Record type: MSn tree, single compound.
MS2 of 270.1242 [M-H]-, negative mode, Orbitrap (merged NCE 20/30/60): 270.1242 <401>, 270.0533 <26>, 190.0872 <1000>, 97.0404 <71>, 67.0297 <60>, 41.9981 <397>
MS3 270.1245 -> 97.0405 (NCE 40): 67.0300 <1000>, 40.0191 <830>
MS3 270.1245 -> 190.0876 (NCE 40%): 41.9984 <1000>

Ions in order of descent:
C15H16N3O2- -(C4H4N2)-> C11H12NO2-
FORMULA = C15H17N3O2
SMILES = CC1(C)COc2ccc(C(=O)NCc3ccn[nH]3)cc21
